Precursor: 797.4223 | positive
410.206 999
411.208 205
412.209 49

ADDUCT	[2M+Na]+
FORMULA	C21H29N3O4
FRAGMENTS	410.206 C21H29N3NaO4+
RDBE	9
INSTRUMENT	Bruker timsTOF Pro 2
COLLISION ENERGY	stepped 20/40/60 eV
CCS	268.4
